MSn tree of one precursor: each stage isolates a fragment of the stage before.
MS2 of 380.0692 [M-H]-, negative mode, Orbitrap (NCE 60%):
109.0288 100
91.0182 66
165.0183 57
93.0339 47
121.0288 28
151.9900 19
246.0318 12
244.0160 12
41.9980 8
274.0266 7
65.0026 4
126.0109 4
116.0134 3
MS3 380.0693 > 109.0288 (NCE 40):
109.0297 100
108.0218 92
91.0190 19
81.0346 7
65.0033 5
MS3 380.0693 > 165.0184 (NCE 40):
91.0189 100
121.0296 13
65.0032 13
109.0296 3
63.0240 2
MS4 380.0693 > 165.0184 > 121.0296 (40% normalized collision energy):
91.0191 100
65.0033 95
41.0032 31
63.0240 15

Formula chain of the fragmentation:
C21H15ClNO4- -(C15H10ClNO2)-> C6H5O2-
Formula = C21H16ClNO4
Smiles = O=C(Nc1ccc(Cl)cc1C(O)c1ccccc1)c1ccc2c(c1)OCO2
